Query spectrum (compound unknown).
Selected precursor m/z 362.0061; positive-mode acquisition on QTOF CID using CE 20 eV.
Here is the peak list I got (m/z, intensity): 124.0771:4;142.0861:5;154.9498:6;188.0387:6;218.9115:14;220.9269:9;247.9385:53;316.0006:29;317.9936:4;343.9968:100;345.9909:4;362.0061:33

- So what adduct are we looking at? [M+H]+
- What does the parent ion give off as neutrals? H2O (water) to 343.9968; CH2O2 (formic acid (or H2O + CO)) to 316.0006
- what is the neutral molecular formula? C13H16BrNO4S
- Structure, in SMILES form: CCC1C(C(=O)O)CCN1S(=O)(=O)c1ccccc1Br
